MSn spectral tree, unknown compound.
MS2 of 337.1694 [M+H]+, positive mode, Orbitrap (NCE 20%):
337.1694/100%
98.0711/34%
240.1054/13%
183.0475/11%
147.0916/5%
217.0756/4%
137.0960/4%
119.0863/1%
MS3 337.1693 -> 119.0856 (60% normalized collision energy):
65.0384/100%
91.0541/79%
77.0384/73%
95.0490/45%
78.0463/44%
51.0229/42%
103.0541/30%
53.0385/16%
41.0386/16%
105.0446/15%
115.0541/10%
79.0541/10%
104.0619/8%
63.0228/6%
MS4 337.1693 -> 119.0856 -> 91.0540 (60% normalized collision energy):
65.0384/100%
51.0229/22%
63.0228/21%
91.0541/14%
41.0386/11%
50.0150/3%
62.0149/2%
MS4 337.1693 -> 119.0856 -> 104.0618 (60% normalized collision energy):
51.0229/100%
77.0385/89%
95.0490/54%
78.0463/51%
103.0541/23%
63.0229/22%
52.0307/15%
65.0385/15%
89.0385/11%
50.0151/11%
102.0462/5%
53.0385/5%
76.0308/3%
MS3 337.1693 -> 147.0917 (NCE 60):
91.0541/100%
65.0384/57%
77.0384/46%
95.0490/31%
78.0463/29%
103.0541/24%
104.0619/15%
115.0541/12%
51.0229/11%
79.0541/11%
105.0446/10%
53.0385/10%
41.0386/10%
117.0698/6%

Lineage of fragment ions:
C16H25N4O2S+ -(C7H14N4O2S)-> C9H11+ -(C2H4)-> C7H7+
C16H25N4O2S+ -(C7H14N4O2S)-> C9H11+ -(CH3)-> C8H8+
Q: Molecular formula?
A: C16H24N4O2S
Q: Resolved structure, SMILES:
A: n1c(C)nn(C(C)CNS(=O)(=O)c2c(C)cc(C)cc2C)c1C
